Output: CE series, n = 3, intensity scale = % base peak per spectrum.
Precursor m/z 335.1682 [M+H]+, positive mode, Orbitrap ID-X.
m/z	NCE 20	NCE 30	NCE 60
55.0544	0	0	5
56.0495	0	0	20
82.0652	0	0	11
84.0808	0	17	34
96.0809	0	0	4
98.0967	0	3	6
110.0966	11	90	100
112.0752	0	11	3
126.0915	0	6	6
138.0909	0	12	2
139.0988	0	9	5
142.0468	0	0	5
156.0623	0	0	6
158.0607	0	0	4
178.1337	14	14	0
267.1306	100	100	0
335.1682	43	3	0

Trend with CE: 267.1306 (C14H17F2N2O+) dominant early, 110.0966 (C7H12N+) dominant late.
1. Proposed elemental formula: C17H20F2N4O
2. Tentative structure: CC(C(=O)Nc1ccc(F)c(F)c1)N1CCCC(n2cccn2)C1
